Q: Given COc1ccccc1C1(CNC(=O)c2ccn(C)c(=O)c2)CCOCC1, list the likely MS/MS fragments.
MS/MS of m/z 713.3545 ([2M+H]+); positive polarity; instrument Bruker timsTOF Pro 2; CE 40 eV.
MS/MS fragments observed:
MZ, relative abundance
97.065, 21
153.066, 77
219.113, 36
249.124, 143
357.181, 1000
